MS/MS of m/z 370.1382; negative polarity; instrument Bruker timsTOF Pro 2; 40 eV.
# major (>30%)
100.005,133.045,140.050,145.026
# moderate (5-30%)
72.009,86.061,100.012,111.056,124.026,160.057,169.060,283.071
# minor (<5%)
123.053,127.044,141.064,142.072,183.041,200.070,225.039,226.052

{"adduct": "[M-H]-", "formula": "C17H20F3N3O3", "smiles": "O=C(NCC(=O)N1CCOCC1)NC1CC1c1ccccc1C(F)(F)F"}
